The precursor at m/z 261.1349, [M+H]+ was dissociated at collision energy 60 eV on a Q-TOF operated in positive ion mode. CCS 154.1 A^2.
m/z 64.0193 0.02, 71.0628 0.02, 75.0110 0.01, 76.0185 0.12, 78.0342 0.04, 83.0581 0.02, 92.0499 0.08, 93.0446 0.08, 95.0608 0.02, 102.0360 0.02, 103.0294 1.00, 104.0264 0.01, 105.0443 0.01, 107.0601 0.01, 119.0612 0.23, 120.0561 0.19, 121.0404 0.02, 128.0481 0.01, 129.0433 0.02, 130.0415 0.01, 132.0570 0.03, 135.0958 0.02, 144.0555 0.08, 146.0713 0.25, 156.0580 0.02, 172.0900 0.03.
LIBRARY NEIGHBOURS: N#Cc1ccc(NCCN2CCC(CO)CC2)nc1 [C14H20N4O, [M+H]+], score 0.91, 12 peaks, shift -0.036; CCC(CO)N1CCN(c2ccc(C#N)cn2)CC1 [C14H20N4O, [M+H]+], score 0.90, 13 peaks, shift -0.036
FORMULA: C13H16N4O2
PRECURSOR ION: C13H17N4O2+
SMILES: CC(O)C(=O)N1CCN(c2cccc(C#N)n2)CC1
